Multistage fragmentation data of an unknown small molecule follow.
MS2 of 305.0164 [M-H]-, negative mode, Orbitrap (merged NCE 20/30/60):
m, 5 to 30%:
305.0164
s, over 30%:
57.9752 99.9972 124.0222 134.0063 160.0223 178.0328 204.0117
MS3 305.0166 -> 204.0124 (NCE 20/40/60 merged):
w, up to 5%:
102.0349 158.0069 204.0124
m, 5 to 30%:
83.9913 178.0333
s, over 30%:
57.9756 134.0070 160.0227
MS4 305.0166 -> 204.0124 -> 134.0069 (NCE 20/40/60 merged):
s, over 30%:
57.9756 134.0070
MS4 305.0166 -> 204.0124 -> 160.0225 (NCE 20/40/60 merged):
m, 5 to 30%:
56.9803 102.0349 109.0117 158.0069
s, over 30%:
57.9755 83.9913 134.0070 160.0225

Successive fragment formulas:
C12H9N4O2S2- -(C2H3N3S)-> C10H6NO2S- -(C3H2O2)-> C7H4NS-
C12H9N4O2S2- -(C2H3N3S)-> C10H6NO2S- -(CO2)-> C9H6NS-
Question: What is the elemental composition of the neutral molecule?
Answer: C12H10N4O2S2
Question: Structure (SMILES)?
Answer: O=C(CC1Sc2ccccc2NC1=O)Nc1nncs1
